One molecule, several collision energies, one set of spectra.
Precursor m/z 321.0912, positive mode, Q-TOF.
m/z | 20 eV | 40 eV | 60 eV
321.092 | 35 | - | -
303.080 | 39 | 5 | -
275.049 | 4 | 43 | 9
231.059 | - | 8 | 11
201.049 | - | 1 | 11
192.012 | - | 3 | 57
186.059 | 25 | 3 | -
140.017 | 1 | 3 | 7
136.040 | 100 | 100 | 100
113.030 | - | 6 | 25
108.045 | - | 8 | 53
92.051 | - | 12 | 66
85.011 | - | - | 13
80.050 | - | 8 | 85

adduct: [M+H]+
fragments: 303.080 C15H15N2O3S+; 275.049 C13H11N2O3S+; 231.059 C12H11N2OS+; 201.049 C11H9N2S+; 192.012 C9H6NO2S+; 186.059 C8H12NO2S+; 136.040 C7H6NO2+; 113.030 C5H7NS+
formula: C15H16N2O4S
smiles: N(C(=O)c1c[nH]c(C)cc1=O)c1cc(C)c(C(=O)OCC)s1
